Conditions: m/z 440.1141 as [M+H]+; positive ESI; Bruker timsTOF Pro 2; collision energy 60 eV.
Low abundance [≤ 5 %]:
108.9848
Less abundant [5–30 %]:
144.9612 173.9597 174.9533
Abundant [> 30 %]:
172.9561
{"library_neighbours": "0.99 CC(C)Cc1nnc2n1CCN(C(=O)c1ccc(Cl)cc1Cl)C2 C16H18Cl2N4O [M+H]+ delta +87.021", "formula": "C20H23Cl2N3O4", "precursor_ion": "C20H24Cl2N3O4+", "fragments": "172.9561 C7H3Cl2O+; 144.9612 C6H3Cl2+", "smiles": "COCC1(c2noc(C3CCCN3C(=O)c3cc(Cl)cc(Cl)c3)n2)CCOCC1"}
